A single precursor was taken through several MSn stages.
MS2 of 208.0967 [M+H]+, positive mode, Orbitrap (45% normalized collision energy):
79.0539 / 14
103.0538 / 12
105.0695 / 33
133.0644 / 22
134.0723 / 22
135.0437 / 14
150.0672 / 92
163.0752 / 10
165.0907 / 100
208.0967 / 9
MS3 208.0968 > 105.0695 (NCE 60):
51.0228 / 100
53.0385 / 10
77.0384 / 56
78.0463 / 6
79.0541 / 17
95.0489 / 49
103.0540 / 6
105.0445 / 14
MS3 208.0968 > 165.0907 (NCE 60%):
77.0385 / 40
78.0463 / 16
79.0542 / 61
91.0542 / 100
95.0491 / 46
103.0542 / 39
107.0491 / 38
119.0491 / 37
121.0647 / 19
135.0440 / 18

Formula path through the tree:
C11H14NO3+ -(C3H5NO3)-> C8H9+
C11H14NO3+ -(CHNO)-> C10H13O2+
formula: C11H13NO3
np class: Alkaloids > Pseudoalkaloids > Isoindole alkaloids
smiles: c1c(OC)c(OC)cc2c1C(=O)NCC2
name: Corydaldine
reported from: Aristolochia littoralis, Aristolochia elegans
